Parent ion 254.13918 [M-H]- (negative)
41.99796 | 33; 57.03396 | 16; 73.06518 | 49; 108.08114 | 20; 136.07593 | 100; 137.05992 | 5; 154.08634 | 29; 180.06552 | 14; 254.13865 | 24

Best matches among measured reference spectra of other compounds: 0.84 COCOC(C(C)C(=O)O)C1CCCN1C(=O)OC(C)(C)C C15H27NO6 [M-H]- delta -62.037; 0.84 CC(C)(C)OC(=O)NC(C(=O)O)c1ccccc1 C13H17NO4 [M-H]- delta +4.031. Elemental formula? C13H21NO4. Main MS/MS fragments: 154.08634 C8H12NO2-; 136.07593 C8H10NO-; 108.08114 C7H10N-; 73.06518 C4H9O-; 41.99796 CNO-. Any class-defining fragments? 41.99796 = cyanate. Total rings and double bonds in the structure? 4. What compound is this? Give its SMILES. C=CCC1(C(=O)O)CCCN1C(=O)OC(C)(C)C. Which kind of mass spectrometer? Orbitrap ID-X. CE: 30% (normalized).
